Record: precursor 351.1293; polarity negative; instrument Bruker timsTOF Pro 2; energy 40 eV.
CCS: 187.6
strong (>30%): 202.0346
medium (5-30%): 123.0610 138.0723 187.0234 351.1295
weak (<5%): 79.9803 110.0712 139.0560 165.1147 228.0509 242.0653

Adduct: [M-H]-. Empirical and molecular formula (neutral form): C16H21FN4O2S. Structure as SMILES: CCc1nc2n(n1)CC(NS(=O)(=O)c1cc(C)c(F)c(C)c1)CC2.
